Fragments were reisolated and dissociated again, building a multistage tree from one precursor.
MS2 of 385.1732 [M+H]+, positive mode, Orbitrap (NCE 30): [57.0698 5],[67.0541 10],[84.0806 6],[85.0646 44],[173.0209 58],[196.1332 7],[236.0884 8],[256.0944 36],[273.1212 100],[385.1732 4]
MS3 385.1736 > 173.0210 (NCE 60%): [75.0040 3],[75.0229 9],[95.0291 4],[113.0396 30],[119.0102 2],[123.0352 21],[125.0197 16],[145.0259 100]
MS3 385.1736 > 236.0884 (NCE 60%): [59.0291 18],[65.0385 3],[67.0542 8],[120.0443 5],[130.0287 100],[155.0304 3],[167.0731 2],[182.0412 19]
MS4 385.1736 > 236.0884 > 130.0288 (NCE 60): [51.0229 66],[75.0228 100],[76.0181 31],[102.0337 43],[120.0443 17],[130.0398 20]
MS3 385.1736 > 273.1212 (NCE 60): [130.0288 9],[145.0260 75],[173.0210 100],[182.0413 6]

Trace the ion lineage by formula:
C19H24F3N2O3+ -(C11H20N2O2)-> C8H4F3O+
C19H24F3N2O3+ -(C6H12FNO2)-> C13H12F2NO+ -(C5H8F2)-> C8H4NO+
C19H24F3N2O3+ -(C6H8O2)-> C13H16F3N2O+
Question: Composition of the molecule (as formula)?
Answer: C19H23F3N2O3
Question: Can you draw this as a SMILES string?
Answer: C1CN(C(=O)c2ccccc2C(F)(F)F)CCC1NC(=O)C1CCOCC1
